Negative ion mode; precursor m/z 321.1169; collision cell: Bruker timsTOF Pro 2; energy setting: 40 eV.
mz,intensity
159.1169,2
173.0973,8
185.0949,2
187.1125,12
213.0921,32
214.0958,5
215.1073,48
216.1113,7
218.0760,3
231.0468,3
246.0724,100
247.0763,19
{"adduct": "[M-H]-", "neutral_mass": "322.1239", "candidate_formulas": "C17H22O4S (+0.9 ppm), C10H14N10O3 (-2.7 ppm), C16H25Cl2FO (-7.7 ppm); 52 CHNOPSFCl formulas within 10 ppm", "formula": "C17H22O4S", "precursor_ion": "C17H21O4S-", "fragments": "246.0724 C14H14O2S-; 215.1073 C14H15O2-; 213.0921 C14H13O2-; 187.1125 C13H15O-; 173.0973 C12H13O-", "groups": "alcohol; thioether; benzene ring", "smiles": "Cc1cc2oc(=O)cc(CSCC(O)CO)c2cc1C(C)C"}
